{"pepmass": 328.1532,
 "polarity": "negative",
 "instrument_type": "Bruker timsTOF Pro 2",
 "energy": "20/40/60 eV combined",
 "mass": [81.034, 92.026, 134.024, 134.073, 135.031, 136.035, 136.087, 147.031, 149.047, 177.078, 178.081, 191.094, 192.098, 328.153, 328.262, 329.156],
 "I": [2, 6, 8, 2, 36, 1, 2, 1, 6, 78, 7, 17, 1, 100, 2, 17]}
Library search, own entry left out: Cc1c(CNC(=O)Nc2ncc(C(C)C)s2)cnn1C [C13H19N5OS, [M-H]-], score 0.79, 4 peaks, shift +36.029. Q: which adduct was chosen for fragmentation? [M-H]-. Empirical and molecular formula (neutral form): C15H19N7O2. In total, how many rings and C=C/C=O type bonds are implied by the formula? 10. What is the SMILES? Cc1cc(NC(=O)Cn2cnc3c(cnn3C(C)C)c2=O)n(C)n1. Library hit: N-(1,3-dimethyl-1H-pyrazol-5-yl)-2-[4-oxo-1-(propan-2-yl)-1H,4H,5H-pyrazolo[3,4-d]pyrimidin-5-yl]acetamide.
